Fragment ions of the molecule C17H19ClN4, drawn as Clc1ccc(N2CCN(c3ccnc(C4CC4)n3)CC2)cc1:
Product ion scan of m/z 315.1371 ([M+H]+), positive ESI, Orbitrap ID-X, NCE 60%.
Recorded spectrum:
large, over 30%: 162.1026 121.0760 135.0916 95.0603 | medium, 5 to 30%: 315.1373 119.0729 119.0604 154.0418 68.0494 138.0104 94.0650 133.0635 69.0446 148.0869 117.0572 118.0651
